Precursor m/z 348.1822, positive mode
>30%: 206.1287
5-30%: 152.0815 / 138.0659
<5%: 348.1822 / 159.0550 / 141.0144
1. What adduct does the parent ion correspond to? [M+H]+
2. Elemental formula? C17H22FN5O2
3. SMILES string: CCc1ncnc(OCC2CCN(c3nccc(OC)n3)CC2)c1F
4. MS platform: Orbitrap ID-X
5. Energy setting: 30% (normalized)
